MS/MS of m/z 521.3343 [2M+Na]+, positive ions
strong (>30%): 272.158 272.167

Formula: C15H23NO2
Instrument: Bruker timsTOF Pro 2
Collision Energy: 40 eV
Ccs: 239.8
